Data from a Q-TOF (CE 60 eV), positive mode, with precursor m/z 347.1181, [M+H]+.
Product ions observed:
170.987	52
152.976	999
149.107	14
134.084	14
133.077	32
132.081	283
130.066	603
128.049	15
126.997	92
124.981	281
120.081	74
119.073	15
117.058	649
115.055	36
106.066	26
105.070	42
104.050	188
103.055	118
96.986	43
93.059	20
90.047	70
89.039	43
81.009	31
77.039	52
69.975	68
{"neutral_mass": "346.1100", "precursor_ion": "C16H19N4O3S+", "fragments": "152.976 C5HN2O2S+, 130.066 C9H8N+, 117.058 C8H7N+", "formula": "C16H18N4O3S", "rdbe": "10", "groups": "amide; carbamate; pyridine; thiazole", "smiles": "CCOC(=O)Nc1scnc1C(=O)NCC1(c2ccncc2)CC1"}
